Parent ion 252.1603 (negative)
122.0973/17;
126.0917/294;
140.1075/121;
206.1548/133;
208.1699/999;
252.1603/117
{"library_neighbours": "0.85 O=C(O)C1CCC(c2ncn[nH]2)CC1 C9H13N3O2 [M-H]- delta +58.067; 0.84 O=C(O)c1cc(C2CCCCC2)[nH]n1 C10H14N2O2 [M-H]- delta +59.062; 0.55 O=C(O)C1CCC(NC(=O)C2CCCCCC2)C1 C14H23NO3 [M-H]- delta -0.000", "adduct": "[M-H]-", "formula": "C14H23NO3", "precursor_ion": "C14H22NO3-", "fragments": "208.1699 C13H22NO-, 206.1548 C13H20NO-, 126.0917 C7H12NO-", "groups": "carboxylic acid; amide", "smiles": "O=C(O)C1CCCC(C(=O)NC2CCCCC2)C1", "instrument": "Bruker timsTOF Pro 2", "collision_energy": "40 eV", "ccs": "184.7"}
